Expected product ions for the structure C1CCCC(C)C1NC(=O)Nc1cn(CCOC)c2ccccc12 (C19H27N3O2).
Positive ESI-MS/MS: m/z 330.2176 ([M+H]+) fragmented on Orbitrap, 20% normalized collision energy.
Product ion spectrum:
big peaks (above 30% of base peak): 191.118; 330.218
mid-size peaks (5-30%): 114.127; 234.124
small peaks (below 5%): 217.098
